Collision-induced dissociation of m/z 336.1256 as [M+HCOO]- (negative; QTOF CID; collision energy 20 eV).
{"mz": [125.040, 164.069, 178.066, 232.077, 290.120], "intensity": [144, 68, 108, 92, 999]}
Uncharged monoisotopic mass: 291.1271. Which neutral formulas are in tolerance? C8H20ClF2N5O2 (+0.1 ppm), C7H20F2N5O3P (+0.7 ppm), C16H18FNO3 (+1.1 ppm), C13H23Cl2N3 (+1.7 ppm), C9H21N7S2 (-8.9 ppm); 22 CHNOPSFCl formulas within 10 ppm. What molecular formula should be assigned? C16H18FNO3. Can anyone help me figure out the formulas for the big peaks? 290.120 C16H17FNO3-. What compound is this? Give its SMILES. CC(NC(=O)C1CC(C)(O)C1)c1cc2cc(F)ccc2o1.
